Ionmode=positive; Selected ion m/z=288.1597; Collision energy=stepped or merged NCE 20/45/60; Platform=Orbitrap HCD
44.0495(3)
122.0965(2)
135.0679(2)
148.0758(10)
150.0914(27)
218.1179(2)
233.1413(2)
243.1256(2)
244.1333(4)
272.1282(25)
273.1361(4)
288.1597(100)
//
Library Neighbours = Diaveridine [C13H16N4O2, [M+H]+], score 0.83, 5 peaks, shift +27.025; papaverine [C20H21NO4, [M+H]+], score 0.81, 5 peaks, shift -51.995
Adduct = [M+H]+
Candidate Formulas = C8H23FN5O3P (+0.6 ppm), C17H21NO3 (+1.0 ppm), C12H24F3NOS (-2.3 ppm), C12H22ClN5O (+4.0 ppm); 10 CHNOPSFCl formulas within 5 ppm
Formula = C17H21NO3
Smiles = COc1ccc(C23CCC(=O)C=C2N(C)CC3)cc1OC
Name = D7-Mesembrenone
